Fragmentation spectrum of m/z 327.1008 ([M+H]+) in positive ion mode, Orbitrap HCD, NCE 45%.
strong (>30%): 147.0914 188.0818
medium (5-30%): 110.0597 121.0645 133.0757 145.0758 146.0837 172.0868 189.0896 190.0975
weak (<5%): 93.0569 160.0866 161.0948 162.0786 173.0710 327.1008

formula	C17H15ClN4O
fragments	190.0975 C10H12N3O+, 188.0818 C10H10N3O+, 147.0914 C9H11N2+, 146.0837 C9H10N2+, 145.0758 C9H9N2+
smiles	Cc1ccn2c(C(=O)NN=Cc3ccc(Cl)cc3)c(C)nc2c1
